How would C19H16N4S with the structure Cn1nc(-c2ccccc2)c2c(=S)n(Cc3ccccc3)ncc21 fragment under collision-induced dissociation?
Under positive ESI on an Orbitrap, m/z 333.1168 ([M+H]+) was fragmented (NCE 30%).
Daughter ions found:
Peak,m/z,интенсивность,отнесение
1,44.979,0.07,
2,91.054,1.00,C7H7+
3,123.026,0.90,
4,211.098,0.02,
5,255.070,0.08,C13H11N4S+
6,333.116,0.17,C19H17N4S+
